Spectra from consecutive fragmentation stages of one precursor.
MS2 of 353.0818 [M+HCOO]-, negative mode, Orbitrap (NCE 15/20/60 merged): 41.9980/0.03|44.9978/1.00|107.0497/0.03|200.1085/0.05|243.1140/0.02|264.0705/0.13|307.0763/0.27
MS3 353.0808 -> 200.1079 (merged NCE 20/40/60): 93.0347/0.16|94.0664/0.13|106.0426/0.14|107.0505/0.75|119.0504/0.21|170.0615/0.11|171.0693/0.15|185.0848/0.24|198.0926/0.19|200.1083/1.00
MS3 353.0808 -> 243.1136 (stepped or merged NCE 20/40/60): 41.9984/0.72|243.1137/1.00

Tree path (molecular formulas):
C15H17N2O6S- -(C2H3NO5S)-> C13H14NO-
C15H17N2O6S- -(CH2O4S)-> C14H15N2O2-
- Write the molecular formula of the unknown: C14H16N2O4S
- Structure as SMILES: CN1C(=O)NC2c3ccccc3OC13CCCS(=O)(=O)C23
